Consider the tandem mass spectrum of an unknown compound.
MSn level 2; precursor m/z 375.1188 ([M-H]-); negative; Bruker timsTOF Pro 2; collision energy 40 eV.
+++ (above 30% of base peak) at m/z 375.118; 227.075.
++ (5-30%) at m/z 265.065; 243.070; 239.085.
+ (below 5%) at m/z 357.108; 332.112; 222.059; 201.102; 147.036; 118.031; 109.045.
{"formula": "C19H21FN2O3S", "smiles": "Cc1cc(F)ccc1C(=O)Nc1ccc(S(=O)(=O)NC2CCCC2)cc1"}
